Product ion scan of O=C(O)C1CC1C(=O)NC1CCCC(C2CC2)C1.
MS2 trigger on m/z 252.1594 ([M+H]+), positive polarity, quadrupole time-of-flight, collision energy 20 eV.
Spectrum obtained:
│ m/z │ intensità │ assegnazione │
│ 79.054 │ 2 │ C6H7+ │
│ 81.071 │ 37 │ C6H9+ │
│ 112.040 │ 77 │ C5H6NO2+ │
│ 113.024 │ 20 │ C5H5O3+ │
│ 123.117 │ 25 │ C9H15+ │
│ 130.050 │ 12 │ C5H8NO3+ │
│ 140.144 │ 15 │ C9H18N+ │
│ 234.150 │ 100 │ C14H20NO2+ │
│ 252.160 │ 35 │ C14H22NO3+ │
